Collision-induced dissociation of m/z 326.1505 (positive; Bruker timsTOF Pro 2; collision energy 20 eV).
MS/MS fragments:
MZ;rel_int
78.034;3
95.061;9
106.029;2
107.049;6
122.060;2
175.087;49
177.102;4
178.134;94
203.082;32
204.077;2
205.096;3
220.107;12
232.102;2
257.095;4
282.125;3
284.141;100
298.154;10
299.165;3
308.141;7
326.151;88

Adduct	[M+H-H2O]+
Formula	C18H21N3O4
Smiles	O=C(O)C1C2CCN(C(=O)c3cccc(C(=O)N4CCCC4)n3)CC21
Name	rac-(1R,6S,7S)-3-[6-(pyrrolidine-1-carbonyl)pyridine-2-carbonyl]-3-azabicyclo[4.1.0]heptane-7-carboxylic acid
